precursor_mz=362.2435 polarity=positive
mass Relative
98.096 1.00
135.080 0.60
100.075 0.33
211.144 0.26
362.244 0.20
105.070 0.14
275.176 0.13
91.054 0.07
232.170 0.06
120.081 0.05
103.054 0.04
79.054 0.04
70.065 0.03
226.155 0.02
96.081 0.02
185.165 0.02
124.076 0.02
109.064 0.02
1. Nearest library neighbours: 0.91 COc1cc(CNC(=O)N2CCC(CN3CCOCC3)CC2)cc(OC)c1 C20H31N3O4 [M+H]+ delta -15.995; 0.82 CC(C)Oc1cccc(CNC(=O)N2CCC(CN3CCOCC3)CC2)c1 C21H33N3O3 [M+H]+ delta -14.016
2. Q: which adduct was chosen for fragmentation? [M+H]+
3. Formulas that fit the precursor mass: C20H31N3O3 (-0.9 ppm), C14H32N7O2P (+2.0 ppm), C20H34ClF2N (+4.0 ppm), C17H32FN3O4 (-4.0 ppm); 10 CHNOPSFCl formulas within 5 ppm
4. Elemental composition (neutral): C20H31N3O3
5. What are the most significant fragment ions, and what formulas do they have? 211.144 C11H19N2O2+, 135.080 C9H11O+, 105.070 C8H9+, 100.075 C5H10NO+, 98.096 C6H12N+
6. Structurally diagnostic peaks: 100.075 = methylene-morpholinium; 91.054 = benzyl/tropylium
7. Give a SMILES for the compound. COCc1ccc(CNC(=O)N2CCC(CN3CCOCC3)CC2)cc1
8. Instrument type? Orbitrap ID-X
9. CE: NCE 20/30/60 merged
